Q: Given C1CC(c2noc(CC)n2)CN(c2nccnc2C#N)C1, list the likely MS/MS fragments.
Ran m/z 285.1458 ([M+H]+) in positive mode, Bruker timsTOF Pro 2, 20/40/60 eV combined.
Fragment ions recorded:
#m/z | abundance
104.025 | 4
109.077 | 6
132.057 | 6
133.051 | 9
147.067 | 5
157.052 | 5
158.072 | 4
159.068 | 13
170.072 | 5
171.068 | 6
184.065 | 19
185.081 | 11
187.099 | 27
195.067 | 5
212.094 | 53
229.120 | 67
285.146 | 100
